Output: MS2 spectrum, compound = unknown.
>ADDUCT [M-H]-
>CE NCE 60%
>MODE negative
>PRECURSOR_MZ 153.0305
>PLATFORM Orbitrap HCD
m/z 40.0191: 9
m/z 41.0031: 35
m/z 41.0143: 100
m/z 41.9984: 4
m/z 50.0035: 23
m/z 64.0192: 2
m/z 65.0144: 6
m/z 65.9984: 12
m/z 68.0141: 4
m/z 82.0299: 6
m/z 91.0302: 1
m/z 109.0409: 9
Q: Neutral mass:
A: 154.0378
Q: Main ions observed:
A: 109.0409 C5H5N2O-; 65.0144 C3HN2-
Q: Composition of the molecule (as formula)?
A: C6H6N2O3
Q: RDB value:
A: 5
Q: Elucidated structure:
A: Cc1cc(=O)c(C(=O)O)n[nH]1
